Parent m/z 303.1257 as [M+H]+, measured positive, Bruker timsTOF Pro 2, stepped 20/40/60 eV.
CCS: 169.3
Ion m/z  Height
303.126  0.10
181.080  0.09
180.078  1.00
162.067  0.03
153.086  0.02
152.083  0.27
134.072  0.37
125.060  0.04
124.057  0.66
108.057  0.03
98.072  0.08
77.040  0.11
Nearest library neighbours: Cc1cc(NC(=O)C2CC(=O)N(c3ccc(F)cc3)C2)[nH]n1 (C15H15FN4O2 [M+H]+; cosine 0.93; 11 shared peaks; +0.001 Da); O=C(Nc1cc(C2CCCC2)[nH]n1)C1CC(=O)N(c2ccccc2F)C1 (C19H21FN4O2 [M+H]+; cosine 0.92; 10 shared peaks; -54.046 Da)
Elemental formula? C15H15FN4O2
What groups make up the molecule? amide; lactam; benzene ring; pyrazole; aryl fluoride
Proposed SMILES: C1(=O)CC(C(=O)Nc2ccn(C)n2)CN1c1ccccc1F
